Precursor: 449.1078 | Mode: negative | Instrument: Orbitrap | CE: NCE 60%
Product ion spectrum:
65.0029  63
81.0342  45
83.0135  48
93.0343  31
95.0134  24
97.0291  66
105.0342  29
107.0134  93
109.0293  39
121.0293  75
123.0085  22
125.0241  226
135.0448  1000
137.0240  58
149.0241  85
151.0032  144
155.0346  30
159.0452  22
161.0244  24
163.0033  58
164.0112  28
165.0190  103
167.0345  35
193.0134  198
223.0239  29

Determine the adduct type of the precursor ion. [M-H]-. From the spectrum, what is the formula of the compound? C21H22O11. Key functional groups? ketone; phenol; alcohol; benzene ring. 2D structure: O=C1CC(c2ccc(O)c(O)c2)Oc2cc(O)c(C3OC(CO)C(O)C(O)C3O)c(O)c21. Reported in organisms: Aspalathus linearis.
